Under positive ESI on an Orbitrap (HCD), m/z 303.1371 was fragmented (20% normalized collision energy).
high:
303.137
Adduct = [M+H]+
Candidate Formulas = C16H19ClN4 (0.0 ppm), C11H16F2N6O2 (-1.5 ppm), C15H23ClO4 (+4.4 ppm); 17 CHNOPSFCl formulas within 5 ppm
Formula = C16H19ClN4
